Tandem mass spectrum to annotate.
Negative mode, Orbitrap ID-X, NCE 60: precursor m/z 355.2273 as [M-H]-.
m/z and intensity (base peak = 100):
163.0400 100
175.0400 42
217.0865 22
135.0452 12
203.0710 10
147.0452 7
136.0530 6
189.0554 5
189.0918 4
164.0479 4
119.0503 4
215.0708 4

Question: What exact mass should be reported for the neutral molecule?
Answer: 356.2351
Question: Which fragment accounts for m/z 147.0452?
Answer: C9H7O2-
Question: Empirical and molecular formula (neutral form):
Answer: C23H32O3
Question: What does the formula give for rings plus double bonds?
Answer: 8
Question: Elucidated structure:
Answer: CC(C)=CCCC(C)=CCCC(C)=CCc1c(O)cc(C)c(C=O)c1O
Question: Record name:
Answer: Ilicicolin B
